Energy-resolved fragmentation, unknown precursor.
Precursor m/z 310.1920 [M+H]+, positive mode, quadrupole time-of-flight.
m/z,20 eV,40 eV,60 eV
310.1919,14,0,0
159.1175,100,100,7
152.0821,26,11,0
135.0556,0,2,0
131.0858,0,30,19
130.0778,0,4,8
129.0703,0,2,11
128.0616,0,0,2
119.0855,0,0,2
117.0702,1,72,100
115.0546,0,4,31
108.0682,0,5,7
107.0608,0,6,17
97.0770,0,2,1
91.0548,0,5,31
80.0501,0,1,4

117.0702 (C9H9+) becomes the base peak at high energy, while 159.1175 (C12H15+) holds that role at low energy.
1. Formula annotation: C19H23N3O
2. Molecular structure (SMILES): CC(NC(=O)C(C)c1cncnc1)c1ccc2c(c1)CCCC2
3. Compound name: 2-(pyrimidin-5-yl)-N-[1-(5,6,7,8-tetrahydronaphthalen-2-yl)ethyl]propanamide
